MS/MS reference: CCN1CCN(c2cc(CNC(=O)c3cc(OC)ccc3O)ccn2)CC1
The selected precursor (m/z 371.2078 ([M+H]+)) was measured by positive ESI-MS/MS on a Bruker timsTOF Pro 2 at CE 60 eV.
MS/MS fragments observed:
72.0807/21 (C4H10N+)
78.0338/32 (C5H4N+)
80.0491/36 (C5H6N+)
107.0607/44 (C6H7N2+)
121.0765/1000 (C7H9N2+)
132.0685/43 (C8H8N2+)
133.0757/86 (C8H9N2+)
134.0842/156 (C8H10N2+)
147.0920/196 (C9H11N2+)
148.0881/53 (C8H10N3+)
149.0947/39
149.1078/39 (C9H13N2+)
150.1029/993 (C8H12N3+)
160.0999/46 (C10H12N2+)
176.1188/146 (C10H14N3+)
178.1330/29 (C10H16N3+)
